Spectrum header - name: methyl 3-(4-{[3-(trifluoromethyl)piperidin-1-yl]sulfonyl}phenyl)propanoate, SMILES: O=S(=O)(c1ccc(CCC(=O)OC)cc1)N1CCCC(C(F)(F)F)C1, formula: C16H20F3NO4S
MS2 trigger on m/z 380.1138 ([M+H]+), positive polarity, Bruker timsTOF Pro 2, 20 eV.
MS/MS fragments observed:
strong (>30%): 227.0378 [C10H11O4S+] 380.1146 [C16H21F3NO4S+]
medium (5-30%): 152.0688 [C6H9F3N+] 163.0758 [C10H11O2+] 191.0821 229.0354
